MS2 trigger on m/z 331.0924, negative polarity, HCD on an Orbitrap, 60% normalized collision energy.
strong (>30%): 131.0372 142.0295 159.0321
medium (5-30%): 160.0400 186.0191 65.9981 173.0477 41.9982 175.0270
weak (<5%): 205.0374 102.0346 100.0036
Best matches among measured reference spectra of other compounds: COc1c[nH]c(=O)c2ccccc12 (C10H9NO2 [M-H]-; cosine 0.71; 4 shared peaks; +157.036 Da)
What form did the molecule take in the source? [M-H]-
What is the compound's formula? C16H16N2O6
What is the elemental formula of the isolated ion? C16H15N2O6-
Identify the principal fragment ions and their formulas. 159.0321 C9H5NO2-; 142.0295 C9H4NO-; 131.0372 C8H5NO-
Q: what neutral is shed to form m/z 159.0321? C7H10NO4
Likely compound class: Carboxylic acids and derivatives / Amino acids, peptides, and analogues
Which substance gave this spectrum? Desidustat
2D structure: OC(=O)CNC(=O)c1c(O)c2ccccc2n(OCC2CC2)c1=O
